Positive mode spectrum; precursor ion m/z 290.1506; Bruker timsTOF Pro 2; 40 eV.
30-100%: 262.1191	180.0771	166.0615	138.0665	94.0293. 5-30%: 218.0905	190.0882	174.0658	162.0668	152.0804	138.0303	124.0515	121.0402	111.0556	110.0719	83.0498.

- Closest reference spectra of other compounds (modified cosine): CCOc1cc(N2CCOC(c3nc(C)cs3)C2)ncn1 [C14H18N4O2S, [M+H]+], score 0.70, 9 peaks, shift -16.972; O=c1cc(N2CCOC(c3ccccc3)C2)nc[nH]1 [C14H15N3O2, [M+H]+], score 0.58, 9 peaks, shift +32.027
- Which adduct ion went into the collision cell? [M+H]+
- What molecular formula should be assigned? C15H19N3O3
- Any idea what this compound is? 4-(6-ethoxypyrimidin-4-yl)-2-(5-methylfuran-2-yl)morpholine
- Which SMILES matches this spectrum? C1COC(c2ccc(C)o2)CN1c1cc(OCC)ncn1
